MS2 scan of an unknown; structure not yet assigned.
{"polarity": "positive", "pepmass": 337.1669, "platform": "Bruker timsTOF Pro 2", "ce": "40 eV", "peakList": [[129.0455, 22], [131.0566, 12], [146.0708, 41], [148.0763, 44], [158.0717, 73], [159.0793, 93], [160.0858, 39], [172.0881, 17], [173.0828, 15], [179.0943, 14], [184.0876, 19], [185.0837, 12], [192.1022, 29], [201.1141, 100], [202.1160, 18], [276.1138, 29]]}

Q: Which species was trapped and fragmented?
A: [M+H]+
Q: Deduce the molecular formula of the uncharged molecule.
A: C19H20N4O2
Q: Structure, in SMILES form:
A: Nc1nc(CN2CCOC(c3cccc(O)c3)C2)nc2ccccc12
